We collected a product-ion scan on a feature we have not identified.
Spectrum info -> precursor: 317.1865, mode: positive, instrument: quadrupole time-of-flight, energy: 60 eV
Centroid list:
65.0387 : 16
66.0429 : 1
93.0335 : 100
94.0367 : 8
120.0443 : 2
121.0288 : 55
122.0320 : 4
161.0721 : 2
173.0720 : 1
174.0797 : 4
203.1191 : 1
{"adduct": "[M+H]+", "neutral_mass": "316.1787", "fragments": "121.0288 C7H5O2+, 93.0335 C6H5O+, 65.0387 C5H5+", "formula": "C18H24N2O3", "smiles": "O=C1CCCC(CNC(=O)c2cccc(OC3CCCC3)c2)N1", "name": "3-(cyclopentyloxy)-N-{[(2R)-6-oxopiperidin-2-yl]methyl}benzamide"}
